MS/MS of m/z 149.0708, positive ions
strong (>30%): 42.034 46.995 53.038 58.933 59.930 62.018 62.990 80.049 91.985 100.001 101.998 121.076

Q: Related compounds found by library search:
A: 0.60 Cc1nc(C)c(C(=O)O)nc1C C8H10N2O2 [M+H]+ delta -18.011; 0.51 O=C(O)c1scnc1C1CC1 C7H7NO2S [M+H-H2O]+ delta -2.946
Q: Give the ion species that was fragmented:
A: [M+H-H2O]+
Q: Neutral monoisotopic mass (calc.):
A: 166.0742
Q: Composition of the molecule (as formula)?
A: C8H10N2O2
Q: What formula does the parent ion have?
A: C8H9N2O+
Q: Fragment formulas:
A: 121.076 C7H9N2+
Q: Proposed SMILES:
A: Cc1nccc(CCC(=O)O)n1
Q: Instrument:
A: Orbitrap ID-X
Q: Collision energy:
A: NCE 60%
